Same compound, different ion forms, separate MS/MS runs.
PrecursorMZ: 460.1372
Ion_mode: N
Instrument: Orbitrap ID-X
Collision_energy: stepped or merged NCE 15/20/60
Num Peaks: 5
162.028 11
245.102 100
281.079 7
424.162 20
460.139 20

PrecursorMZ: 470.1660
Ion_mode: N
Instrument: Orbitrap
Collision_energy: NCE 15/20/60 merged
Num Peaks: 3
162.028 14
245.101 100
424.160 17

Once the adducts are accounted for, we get 425.1678 from 460.1372 as [M+Cl]-; 425.1678 from 470.1660 as [M+HCOO]-.
1. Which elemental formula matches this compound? C19H22F3N5O3
2. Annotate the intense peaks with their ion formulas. from the [M+HCOO]- precursor, 424.160 C19H21F3N5O3-
3. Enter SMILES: COc1ccc(NC(=O)N2CCC(Nc3cc(C(F)(F)F)ncn3)CC2)cc1OC
